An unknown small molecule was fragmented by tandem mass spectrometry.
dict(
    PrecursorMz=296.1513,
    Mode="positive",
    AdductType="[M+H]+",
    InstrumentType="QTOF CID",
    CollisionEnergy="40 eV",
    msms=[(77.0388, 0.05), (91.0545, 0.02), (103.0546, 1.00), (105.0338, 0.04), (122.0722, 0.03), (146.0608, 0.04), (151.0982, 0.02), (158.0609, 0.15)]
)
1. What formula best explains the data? C16H17N5O
2. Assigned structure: c1ccc(-c2cnc(CNC3CCc4ncnn4C3)o2)cc1
